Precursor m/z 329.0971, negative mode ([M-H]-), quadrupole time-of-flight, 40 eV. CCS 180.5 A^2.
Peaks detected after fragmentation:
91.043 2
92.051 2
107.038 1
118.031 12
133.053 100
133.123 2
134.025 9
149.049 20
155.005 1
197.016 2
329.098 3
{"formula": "C17H18N2O3S", "groups": "amide, aniline nitrogen, sulfonamide, benzene ring", "smiles": "CC(=O)Nc1ccc(S(=O)(=O)N2CCCc3ccccc32)cc1"}
